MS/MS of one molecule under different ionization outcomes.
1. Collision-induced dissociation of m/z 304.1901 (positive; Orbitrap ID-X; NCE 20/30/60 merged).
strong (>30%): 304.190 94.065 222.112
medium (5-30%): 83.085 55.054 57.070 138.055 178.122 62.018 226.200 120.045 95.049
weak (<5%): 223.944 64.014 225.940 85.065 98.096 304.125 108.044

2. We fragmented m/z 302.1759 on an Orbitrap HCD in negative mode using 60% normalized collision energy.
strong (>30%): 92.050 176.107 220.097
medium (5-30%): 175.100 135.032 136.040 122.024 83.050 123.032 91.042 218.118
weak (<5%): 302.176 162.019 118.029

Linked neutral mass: 303.1828 from 304.1901 as [M+H]+, 303.1832 from 302.1759 as [M-H]-
formula: C18H25NO3
fragments: from the [M-H]- precursor, 220.097 C12H14NO3-; 176.107 C11H14NO-; 175.100 C11H13NO-; 135.032 C7H5NO2-; 92.050 C6H6N-
smiles: C(=O)(CCCC)Nc1ccc(C(=O)OC2CCCCC2)cc1
